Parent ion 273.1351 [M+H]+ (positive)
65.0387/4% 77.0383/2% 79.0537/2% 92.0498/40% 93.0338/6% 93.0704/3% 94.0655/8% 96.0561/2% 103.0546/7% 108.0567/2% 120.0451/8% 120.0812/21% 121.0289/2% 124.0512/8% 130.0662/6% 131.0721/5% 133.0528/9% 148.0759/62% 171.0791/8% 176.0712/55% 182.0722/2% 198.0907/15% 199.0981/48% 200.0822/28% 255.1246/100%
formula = C14H16N4O2
fragments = 255.1246 C14H15N4O+; 176.0712 C10H10NO2+; 148.0759 C9H10NO+
neutral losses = H2O (water) to 255.1246
rdbe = 9
smiles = CCC(=O)Nc1cccc(C(=O)Nc2ccn(C)n2)c1
instrument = Bruker timsTOF Pro 2
collision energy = 40 eV
ccs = 167.8
